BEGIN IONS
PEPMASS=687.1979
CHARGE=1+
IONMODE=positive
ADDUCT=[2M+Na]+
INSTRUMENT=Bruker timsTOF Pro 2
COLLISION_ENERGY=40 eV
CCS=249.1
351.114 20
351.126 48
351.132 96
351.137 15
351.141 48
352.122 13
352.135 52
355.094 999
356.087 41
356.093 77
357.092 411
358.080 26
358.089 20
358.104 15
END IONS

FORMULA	C16H17ClN4O2
